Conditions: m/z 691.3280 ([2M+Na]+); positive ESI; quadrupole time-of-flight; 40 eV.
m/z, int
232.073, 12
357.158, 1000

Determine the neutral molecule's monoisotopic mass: 334.1693
Which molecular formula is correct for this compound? C18H23FN2O3
